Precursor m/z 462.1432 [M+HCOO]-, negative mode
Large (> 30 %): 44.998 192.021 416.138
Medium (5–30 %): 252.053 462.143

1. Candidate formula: C21H24ClN3O4
2. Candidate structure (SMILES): N(CCc1ccc(OC)c(OC)c1)C(=O)NC1CC(=O)N(c2ccc(Cl)cc2)C1
3. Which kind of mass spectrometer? Orbitrap ID-X
4. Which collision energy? NCE 15%
